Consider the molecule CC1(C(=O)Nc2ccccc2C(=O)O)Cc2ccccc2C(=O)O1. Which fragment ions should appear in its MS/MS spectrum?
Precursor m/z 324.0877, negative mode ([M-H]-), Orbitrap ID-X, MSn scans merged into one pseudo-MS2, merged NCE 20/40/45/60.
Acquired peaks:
+++ [above 30% of base peak]	92.050 [C6H6N-] / 324.087 [C18H14NO5-] / 236.108 [C16H14NO-] / 136.040 [C7H6NO2-]
++ [5-30%]	41.998 [CNO-] / 117.071 [C9H9-] / 161.060 [C10H9O2-]
+ [below 5%]	158.060 [C10H8NO-] / 280.097 [C17H14NO3-] / 55.018 [C3H3O-] / 65.040
